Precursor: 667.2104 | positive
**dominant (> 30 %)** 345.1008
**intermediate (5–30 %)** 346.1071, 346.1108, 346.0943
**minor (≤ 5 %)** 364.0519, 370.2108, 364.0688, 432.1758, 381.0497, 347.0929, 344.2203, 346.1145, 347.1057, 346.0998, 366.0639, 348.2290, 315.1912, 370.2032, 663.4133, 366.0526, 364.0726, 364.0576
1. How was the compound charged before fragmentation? [2M+Na]+
2. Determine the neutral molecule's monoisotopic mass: 322.1100
3. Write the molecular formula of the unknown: C14H18N4O3S
4. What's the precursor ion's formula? C28H36N8NaO6S2+
5. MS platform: Bruker timsTOF Pro 2
6. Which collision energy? 20 eV
7. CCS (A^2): 258.0
